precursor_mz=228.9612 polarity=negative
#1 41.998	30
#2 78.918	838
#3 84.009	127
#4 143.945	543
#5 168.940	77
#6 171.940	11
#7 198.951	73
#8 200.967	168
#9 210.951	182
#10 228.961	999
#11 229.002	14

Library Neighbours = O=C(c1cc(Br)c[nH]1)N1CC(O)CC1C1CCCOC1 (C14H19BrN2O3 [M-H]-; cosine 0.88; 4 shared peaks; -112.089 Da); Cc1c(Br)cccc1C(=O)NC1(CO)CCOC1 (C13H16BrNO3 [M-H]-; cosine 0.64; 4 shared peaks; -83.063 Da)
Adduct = [M-H]-
Formula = C7H7BrN2O2
Fragments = 210.951 C7H4BrN2O-, 200.967 C6H6BrN2O-, 198.951 C6H4BrN2O-, 168.940 C5H2BrN2-, 143.945 C4H3BrN-, 84.009 C3H2NO2-, 78.918 Br-, 41.998 CNO-
Diagnostic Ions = 78.918 = bromide; 41.998 = cyanate
Class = Organic acids and derivatives / Carboxylic acids and derivatives
Smiles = O=C1NCC(O)n2cc(Br)cc21
Name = Mukanadin C
Reported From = Agelas nakamurai
Instrument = Orbitrap ID-X
Collision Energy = NCE 20/30/60 merged
